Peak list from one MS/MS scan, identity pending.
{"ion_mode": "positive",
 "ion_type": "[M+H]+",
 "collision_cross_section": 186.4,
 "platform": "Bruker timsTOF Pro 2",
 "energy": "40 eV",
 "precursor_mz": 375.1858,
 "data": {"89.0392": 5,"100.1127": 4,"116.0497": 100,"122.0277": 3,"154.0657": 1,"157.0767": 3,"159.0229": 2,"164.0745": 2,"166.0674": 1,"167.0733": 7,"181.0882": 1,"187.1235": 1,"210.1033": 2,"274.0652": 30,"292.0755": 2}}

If [M+H]+ is correct, the neutral compound is 375.1858 - 1.0073 = 374.1785 Da.
78 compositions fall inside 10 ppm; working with C19H26N4O2S (+2.3 ppm; RDBE 9).
Major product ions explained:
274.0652 C13H12N3O2S+, loss of C6H15N
167.0733 C12H9N+, loss of C7H18N3O2S
116.0497 C8H6N+, loss of C11H21N3O2S
100.1127 C6H14N+, loss of C13H13N3O2S
89.0392 C7H5+, loss of C12H22N4O2S
Substructure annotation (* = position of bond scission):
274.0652 *S(=O)(=O)c1c(C)nn(Cc2ccccc2C#N)c1C
116.0497 *Cc1ccccc1C#N
100.1127 *N(CCC)CCC
89.0392 *Cc1ccccc1*
Our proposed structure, O=S(=O)(c1c(C)nn(Cc2ccccc2C#N)c1C)N(CCC)CCC, matches the formula C19H26N4O2S.
